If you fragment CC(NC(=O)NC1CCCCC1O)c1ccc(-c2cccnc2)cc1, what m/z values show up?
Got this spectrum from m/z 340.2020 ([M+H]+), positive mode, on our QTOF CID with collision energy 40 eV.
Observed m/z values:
79.0550 : 26 C6H7+, 81.0707 : 187 C6H9+, 98.0970 : 455 C6H12N+, 116.1073 : 75 C6H14NO+, 155.0732 : 30 C11H9N+, 167.0733 : 222 C12H9N+, 182.0967 : 999 C13H12N+, 225.1026 : 368 C14H13N2O+
Collision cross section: 187.8
